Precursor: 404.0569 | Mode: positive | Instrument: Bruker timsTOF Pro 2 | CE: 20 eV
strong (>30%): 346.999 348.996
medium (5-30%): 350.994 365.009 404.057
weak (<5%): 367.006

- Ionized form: [M+H]+
- What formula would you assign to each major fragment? 346.999 C16H9Cl2N2O3+
- Which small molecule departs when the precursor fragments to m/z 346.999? C3H7N
- Identify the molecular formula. C19H15Cl2N3O3
- Predicted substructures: amide, benzene ring, aryl chloride
- SMILES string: O=C(NC1CC1)c1cccc(OCc2nnc(-c3ccc(Cl)cc3Cl)o2)c1
